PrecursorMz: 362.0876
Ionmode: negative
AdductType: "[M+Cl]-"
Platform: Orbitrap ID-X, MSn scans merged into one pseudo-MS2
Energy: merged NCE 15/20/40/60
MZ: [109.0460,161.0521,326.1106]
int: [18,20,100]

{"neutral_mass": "327.1183", "formula": "C18H15F2N3O", "precursor_ion": "C18H15ClF2N3O-", "fragments": "326.1106 C18H14F2N3O-; 161.0521 C9H6FN2-; 109.0460 C7H6F-", "smiles": "c1c(CNC(=O)c2cc(F)ccc2C)ccc(-n2ccnc2)c1F"}
